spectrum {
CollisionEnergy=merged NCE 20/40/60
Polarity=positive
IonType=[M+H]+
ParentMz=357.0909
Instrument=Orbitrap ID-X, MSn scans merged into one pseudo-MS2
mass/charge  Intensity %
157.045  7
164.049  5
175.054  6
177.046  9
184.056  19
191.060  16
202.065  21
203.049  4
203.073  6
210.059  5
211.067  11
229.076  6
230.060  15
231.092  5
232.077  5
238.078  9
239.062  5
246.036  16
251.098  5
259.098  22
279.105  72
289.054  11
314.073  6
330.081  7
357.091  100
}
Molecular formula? C18H14ClFN4O. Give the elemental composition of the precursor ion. C18H15ClFN4O+. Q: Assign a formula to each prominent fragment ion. 289.054 C15H11ClFN2O+; 279.105 C16H12FN4+; 203.073 C10H8FN4+. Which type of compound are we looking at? Organoheterocyclic compounds > Benzodiazepines > 1,4-benzodiazepines. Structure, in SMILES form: C1(c2ccccc2Cl)=NC2=C(C)NNC2=Nc2cc(OC)c(F)cc21.
